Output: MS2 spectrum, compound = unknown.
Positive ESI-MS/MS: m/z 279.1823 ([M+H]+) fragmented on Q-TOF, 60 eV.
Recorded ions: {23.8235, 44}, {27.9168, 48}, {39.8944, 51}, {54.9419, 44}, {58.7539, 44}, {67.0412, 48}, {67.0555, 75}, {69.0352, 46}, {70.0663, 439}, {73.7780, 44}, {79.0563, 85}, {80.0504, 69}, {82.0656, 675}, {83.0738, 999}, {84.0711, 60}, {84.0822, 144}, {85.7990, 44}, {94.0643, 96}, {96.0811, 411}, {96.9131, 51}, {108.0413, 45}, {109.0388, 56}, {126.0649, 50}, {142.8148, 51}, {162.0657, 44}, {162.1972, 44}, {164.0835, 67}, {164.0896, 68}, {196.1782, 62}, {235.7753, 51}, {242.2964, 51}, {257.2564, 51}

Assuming [M+H]+, subtracting the adduct gives 279.1823 - 1.0073 = 278.1750 Da for the neutral.
Against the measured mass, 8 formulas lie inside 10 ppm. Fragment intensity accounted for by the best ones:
C11H23FN4O3 -1.4 ppm, 71%
C14H22N4O2 +2.7 ppm, 74%
C11H26N4O2S -9.4 ppm, 70%
Parsimony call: C14H22N4O2 (+2.7 ppm, RDBE 6) beats C11H23FN4O3, which covers the fragments equally but needs more heteroatom kinds.
Major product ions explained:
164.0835 C8H10N3O+, loss of C6H13NO
96.0811 C6H10N+, loss of C8H13N3O2
84.0822 C5H10N+, loss of C9H13N3O2; tetrahydropyridinium (piperidine type)
83.0738 C5H9N+, loss of C9H14N3O2
82.0656 C5H8N+, loss of C9H15N3O2
80.0504 C5H6N+, loss of C9H17N3O2
79.0563 C6H7+, loss of C8H16N4O2
70.0663 C4H8N+, loss of C10H15N3O2
67.0555 C5H7+, loss of C9H16N4O2
Bond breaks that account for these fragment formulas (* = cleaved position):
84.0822 *C1CCN(*)CC1
83.0738 *C1CCN(*)CC1
82.0656 *C1CCN(*)CC1
80.0504 *C1CCN(*)CC1
Pretty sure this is C1CC(N2CCC(Nc3nccc(OC)n3)CC2)CO1 - formula checks out as C14H22N4O2.
